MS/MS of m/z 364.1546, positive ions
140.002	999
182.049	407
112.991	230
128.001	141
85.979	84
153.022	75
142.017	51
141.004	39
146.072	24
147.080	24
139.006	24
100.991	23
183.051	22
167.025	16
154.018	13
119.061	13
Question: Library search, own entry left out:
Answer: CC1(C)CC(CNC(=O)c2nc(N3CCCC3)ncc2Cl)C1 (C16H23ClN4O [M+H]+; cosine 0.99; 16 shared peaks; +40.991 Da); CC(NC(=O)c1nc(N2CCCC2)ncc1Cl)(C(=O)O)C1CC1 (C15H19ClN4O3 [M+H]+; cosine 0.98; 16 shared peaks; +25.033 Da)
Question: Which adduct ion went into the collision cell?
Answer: [M+H]+
Question: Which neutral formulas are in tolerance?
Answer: C17H22ClN5O2 (+3.1 ppm), C17H30ClNOS2 (+4.4 ppm), C15H18FN7O3 (+5.0 ppm), C13H28F2NO4PS (+7.9 ppm), C22H22ClN3 (-8.0 ppm); 79 CHNOPSFCl formulas within 10 ppm
Question: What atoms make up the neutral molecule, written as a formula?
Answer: C17H22ClN5O2
Question: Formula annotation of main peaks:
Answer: 182.049 C8H9ClN3+; 153.022 C7H6ClN2+; 142.017 C5H5ClN3+; 140.002 C5H3ClN3+; 128.001 C4H3ClN3+; 112.991 C4H2ClN2+
Question: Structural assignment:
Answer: C1CCCN1c1ncc(Cl)c(C(=O)NCC2CC(=O)N(C3CC3)C2)n1
Question: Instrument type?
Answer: Bruker timsTOF Pro 2
Question: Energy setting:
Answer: 60 eV
Question: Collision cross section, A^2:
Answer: 179.9
